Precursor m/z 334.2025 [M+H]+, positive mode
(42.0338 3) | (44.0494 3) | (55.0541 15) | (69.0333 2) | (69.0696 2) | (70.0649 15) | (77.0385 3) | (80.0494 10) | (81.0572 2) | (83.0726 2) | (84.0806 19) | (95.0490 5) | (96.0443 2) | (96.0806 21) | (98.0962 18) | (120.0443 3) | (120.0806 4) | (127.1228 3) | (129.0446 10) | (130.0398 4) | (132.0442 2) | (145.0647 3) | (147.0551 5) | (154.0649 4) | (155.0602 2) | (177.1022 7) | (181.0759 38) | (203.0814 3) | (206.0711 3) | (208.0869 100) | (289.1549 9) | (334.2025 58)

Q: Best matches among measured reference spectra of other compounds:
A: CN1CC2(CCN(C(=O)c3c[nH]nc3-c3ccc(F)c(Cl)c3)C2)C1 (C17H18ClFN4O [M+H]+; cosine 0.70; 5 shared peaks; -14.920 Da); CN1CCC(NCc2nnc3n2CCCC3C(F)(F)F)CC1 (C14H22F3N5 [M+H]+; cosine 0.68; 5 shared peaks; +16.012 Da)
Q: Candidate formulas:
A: C20H23N5 (-0.4 ppm), C12H27N7O2S (+1.6 ppm), C17H32FNS2 (-2.4 ppm), C19H27NO4 (+3.6 ppm), C17H29F2NOS (+4.3 ppm); 10 CHNOPSFCl formulas within 5 ppm
Q: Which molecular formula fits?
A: C20H23N5
Q: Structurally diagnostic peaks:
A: 77.0385 = phenyl; 70.0649 = pyrrolinium (proline/pyrrolidine immonium)
Q: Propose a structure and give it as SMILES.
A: CN1CCC(CN(C)c2nc(-c3cccnc3)nc3ccccc23)C1
Q: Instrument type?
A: Orbitrap ID-X, MSn scans merged into one pseudo-MS2
Q: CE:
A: merged NCE 15/20/30/40/60
